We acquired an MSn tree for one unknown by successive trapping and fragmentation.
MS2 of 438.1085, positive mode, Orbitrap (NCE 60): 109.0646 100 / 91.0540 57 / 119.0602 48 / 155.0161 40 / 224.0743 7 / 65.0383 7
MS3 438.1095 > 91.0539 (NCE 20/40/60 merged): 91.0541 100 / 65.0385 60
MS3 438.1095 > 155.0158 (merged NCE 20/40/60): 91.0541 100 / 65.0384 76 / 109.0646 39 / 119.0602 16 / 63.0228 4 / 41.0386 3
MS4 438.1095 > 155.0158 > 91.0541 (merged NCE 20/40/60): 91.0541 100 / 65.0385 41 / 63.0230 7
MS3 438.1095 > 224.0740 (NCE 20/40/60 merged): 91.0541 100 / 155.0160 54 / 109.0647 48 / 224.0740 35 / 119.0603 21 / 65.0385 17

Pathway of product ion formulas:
C20H19F3N3O3S+ -(C13H12F3N3O3S)-> C7H7+
C20H19F3N3O3S+ -(C13H12F3N3O)-> C7H7O2S+ -(O2S)-> C7H7+
C20H19F3N3O3S+ -(C9H5F3N2O)-> C11H14NO2S+
Adduct	[M+H]+
Formula	C20H18F3N3O3S
Smiles	c1ccc(C)cc1S(=O)(=O)N1CCCC1c1nc(-c2cccc(C(F)(F)F)c2)no1
Name	5-[1-(3-METHYLBENZENESULFONYL)PYRROLIDIN-2-YL]-3-[3-(TRIFLUOROMETHYL)PHENYL]-1,2,4-OXADIAZOLE
